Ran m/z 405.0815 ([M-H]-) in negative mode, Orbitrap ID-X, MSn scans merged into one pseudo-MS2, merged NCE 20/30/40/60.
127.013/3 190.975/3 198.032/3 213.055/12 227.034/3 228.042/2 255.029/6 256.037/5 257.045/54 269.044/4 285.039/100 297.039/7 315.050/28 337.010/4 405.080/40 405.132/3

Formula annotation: C19H18O10. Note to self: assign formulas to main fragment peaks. 315.050 C16H11O7-; 285.039 C15H9O6-; 257.045 C14H9O5-. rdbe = 11. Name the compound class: Organoheterocyclic compounds > Benzopyrans > 1-benzopyrans. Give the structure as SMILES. O=c1c2cc(O)ccc2oc2c(C3OC(CO)C(O)C(O)C3O)c(O)cc(O)c12. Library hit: Lancerin. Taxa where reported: Polygala tenuifolia, Polygala caudata, Tripterospermum lanceolatum, Polygala sibirica.
